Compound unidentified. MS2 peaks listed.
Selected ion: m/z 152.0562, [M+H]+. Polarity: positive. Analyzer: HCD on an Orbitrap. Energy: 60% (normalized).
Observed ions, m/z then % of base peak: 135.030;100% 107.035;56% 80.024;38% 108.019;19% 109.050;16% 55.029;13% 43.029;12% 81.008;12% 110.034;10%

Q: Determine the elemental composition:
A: C5H5N5O
Q: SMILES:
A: Nc1[nH]c(=O)nc2nc[nH]c12
Q: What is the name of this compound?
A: Isoxanthopterin
